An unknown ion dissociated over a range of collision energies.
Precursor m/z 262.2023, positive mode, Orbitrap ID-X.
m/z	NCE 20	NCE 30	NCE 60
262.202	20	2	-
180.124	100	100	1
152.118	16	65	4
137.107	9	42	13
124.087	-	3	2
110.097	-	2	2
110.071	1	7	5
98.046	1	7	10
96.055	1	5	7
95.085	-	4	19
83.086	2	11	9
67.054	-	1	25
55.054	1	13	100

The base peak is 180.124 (C8H14N5+) when the collision energy is low and 55.054 (C4H7+) when it is high.
adduct: [M+H]+
formula: C14H23N5
smiles: C1CCC(n2nnnc2N2CCC(C3CC3)C2)CC1
